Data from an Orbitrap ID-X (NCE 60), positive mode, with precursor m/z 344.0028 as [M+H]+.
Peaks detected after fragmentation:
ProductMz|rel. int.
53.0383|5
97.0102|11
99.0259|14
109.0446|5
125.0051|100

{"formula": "C13H11Cl2N3O2S", "fragments": "125.0051 C6H5OS+, 99.0259 C5H7S+, 97.0102 C5H5S+", "rdbe": "9", "groups": "amide; urea; benzene ring; thiophene; aryl chloride", "smiles": "C(=O)(NNC(=O)Nc1ccc(Cl)c(Cl)c1)c1sccc1C"}
